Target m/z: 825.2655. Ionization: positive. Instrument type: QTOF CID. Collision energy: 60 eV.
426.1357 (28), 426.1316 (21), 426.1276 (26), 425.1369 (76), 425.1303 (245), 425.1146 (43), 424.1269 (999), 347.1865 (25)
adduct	[2M+Na]+
formula	C23H19N3O4
smiles	O=C(Nc1ccc(-c2nc3ccccc3o2)cc1)C1CCCN1C(=O)c1ccco1
